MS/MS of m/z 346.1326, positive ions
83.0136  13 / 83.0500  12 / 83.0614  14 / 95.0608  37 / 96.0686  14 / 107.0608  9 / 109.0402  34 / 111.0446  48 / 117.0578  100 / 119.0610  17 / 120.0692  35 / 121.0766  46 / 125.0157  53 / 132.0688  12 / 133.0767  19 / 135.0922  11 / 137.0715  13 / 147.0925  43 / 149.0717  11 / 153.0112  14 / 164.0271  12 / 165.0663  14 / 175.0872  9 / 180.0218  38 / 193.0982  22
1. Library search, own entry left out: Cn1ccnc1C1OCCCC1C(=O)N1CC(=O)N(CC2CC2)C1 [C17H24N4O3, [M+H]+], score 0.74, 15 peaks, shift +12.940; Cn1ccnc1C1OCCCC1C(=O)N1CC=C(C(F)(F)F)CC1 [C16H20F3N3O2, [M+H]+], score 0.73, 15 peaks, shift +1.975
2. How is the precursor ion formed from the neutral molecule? [M+H]+
3. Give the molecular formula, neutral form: C18H20ClN3O2
4. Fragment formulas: 180.0218 C9H7ClNO+; 147.0925 C9H11N2+; 125.0157 C7H6Cl+; 121.0766 C7H9N2+; 117.0578 C8H7N+; 111.0446 C6H7O2+; 109.0402 C5H5N2O+; 95.0608 C5H7N2+
5. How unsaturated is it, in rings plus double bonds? 10
6. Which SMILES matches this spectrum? Cn1ccnc1C1OCCCC1C(=O)N1Cc2ccc(Cl)cc2C1
7. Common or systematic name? 5-chloro-2-[(2R,3R)-2-(1-methyl-1H-imidazol-2-yl)oxane-3-carbonyl]-2,3-dihydro-1H-isoindole
8. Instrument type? Bruker timsTOF Pro 2
9. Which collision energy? 60 eV
10. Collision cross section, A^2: 182.8
